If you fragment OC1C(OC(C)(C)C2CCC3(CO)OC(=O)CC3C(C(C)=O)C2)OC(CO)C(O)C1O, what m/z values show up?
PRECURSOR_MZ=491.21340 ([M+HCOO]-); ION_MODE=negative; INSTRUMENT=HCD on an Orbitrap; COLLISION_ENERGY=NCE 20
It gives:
445.20605 999 C21H33O10-
415.19550 180 C20H31O9-
491.21207 79
44.99784 77 CHO2-
283.15362 71 C15H23O5-
161.04521 48 C6H9O5-
89.02412 32 C3H5O3-
179.05566 24 C6H11O6-
